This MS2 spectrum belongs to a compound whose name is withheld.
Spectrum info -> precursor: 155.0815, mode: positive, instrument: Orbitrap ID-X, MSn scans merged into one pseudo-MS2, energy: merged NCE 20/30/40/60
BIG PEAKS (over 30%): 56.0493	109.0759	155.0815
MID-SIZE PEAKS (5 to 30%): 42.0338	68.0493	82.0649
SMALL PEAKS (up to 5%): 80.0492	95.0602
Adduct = [M+H]+
Formula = C7H10N2O2
Smiles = Cc1c(CC(=O)O)cnn1C
Name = 2-(1,5-dimethyl-1H-pyrazol-4-yl)acetic acid
